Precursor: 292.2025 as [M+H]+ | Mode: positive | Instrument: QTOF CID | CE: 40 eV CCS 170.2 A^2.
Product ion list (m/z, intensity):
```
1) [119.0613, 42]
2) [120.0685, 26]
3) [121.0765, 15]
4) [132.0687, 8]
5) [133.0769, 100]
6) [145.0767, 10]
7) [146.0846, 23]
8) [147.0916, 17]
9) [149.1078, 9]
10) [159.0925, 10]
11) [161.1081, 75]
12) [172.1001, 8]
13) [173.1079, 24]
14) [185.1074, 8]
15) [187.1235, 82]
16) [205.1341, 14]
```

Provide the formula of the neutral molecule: C16H25N3O2. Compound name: 2-{[2-(4-hydroxypiperidin-1-yl)phenyl]amino}-N-propylacetamide. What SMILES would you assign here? C1CN(c2ccccc2NCC(=O)NCCC)CCC1O.
